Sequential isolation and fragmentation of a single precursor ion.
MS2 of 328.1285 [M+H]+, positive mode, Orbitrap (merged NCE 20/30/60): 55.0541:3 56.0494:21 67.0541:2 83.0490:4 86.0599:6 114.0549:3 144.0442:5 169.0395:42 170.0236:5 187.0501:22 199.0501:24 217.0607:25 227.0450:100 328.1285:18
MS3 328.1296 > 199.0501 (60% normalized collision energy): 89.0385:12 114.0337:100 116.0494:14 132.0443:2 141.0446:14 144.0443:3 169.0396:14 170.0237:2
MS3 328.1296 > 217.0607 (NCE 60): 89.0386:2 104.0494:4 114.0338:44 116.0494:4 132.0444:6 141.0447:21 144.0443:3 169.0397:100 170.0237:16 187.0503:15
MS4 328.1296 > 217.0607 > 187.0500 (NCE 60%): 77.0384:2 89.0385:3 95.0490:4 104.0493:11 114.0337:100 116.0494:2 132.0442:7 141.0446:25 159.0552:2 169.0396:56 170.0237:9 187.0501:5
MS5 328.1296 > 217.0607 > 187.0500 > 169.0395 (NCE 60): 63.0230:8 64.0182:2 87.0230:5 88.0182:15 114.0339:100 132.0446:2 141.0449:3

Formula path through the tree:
C17H18N3O4+ -(C6H11NO2)-> C11H7N2O2+
Q: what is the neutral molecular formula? C17H17N3O4
In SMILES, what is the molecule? O=C(Cn1cnc2c(oc3ccccc32)c1=O)NC1CCOCC1
